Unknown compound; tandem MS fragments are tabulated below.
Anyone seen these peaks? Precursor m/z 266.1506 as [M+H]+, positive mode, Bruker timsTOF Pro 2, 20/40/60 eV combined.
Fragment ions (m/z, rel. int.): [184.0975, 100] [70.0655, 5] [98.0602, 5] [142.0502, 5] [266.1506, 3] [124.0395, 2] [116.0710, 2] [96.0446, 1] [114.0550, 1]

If [M+H]+ is correct, the neutral compound is 266.1506 - 1.0073 = 265.1433 Da.
Mass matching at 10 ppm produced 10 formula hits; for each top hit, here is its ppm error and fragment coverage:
C10H20FN3O4 -1.7 ppm, 93%
C13H19N3O3 +2.6 ppm, 100%
C8H20ClN7O +5.8 ppm, 99%
C7H20N7O2P +6.5 ppm, 98%
The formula C13H19N3O3 best accounts for the observed fragments, at +2.6 ppm and RDBE 6.
Fragment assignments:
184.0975 C9H14NO3+, loss of C4H6N2
142.0502 C6H8NO3+, loss of C7H12N2
98.0602 C5H8NO+, loss of C8H12N2O2
70.0655 C4H8N+, loss of C9H12N2O3; pyrrolinium (proline/pyrrolidine immonium)
Bond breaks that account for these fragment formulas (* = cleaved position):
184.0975 *CCCC(=O)N1CCC(C(=O)O)C1
142.0502 *C(=O)N1CCC(C(=O)O)C1
70.0655 *C1CCN(*)C1
What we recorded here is 1-[4-(2-methyl-1H-imidazol-1-yl)butanoyl]pyrrolidine-3-carboxylic acid, with formula C13H19N3O3 and SMILES Cc1nccn1CCCC(=O)N1CCC(C(=O)O)C1.
